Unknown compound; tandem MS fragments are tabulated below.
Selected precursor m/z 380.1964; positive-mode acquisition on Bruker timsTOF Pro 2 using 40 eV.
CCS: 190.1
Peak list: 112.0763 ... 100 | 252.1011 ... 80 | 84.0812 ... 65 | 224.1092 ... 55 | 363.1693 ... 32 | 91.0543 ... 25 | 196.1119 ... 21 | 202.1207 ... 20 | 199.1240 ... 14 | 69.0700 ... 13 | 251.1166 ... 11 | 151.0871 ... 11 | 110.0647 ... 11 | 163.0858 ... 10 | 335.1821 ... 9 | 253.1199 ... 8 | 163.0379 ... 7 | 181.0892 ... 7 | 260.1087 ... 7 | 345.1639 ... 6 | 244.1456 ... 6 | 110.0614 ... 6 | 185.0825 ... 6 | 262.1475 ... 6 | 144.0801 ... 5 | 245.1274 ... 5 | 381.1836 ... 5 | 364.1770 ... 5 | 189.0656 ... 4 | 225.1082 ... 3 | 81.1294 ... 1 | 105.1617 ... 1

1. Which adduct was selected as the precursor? [M+H]+
2. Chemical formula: C22H25N3O3
3. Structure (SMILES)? Cc1ccc(C(N)=O)cc1NC(=O)C1CCCN(C(=O)Cc2ccccc2)C1
